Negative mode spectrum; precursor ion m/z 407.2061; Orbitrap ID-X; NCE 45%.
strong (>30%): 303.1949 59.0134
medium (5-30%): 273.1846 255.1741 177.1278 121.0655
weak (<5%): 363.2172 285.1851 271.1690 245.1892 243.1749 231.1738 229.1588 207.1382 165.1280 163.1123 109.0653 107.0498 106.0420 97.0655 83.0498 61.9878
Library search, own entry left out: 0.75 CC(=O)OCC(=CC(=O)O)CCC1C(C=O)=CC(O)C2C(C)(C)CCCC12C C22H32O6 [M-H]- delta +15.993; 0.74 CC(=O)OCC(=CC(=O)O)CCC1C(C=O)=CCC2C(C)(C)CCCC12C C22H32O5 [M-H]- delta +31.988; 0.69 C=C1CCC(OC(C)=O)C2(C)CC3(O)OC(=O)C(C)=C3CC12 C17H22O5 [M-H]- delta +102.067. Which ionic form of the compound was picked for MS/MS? [M-H]-. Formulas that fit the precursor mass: C20H38Cl2N2S (+0.2 ppm), C21H35F3S2 (+0.4 ppm), C23H31ClF2N2 (-2.5 ppm), C22H32O7 (-3.5 ppm); 37 CHNOPSFCl formulas within 5 ppm. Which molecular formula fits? C22H32O7. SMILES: CC(=O)OC1C(O)C2C(C)C3=CC(=O)OC3(O)CC2C2(C)CCCC(C)(CO)C12.
